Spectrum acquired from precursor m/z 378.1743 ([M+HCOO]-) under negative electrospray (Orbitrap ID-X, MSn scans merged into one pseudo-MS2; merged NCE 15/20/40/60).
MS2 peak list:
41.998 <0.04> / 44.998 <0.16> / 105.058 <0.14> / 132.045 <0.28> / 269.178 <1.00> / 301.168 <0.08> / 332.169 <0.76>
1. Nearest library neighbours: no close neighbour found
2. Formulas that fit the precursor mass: C19H27NO2S (-0.5 ppm), C17H21F2N5 (-1.2 ppm), C14H28ClN5S (+2.1 ppm), C16H25F2NO4 (+2.8 ppm), C14H27F4NOS (+3.4 ppm); 12 CHNOPSFCl formulas within 5 ppm
3. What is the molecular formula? C19H27NO2S
4. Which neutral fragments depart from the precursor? CH2O2 (formic acid from the adduct) to 332.169
5. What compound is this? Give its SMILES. C[S+]([O-])Cc1cccc(NC(=O)C2CCC3CCCCC3C2)c1
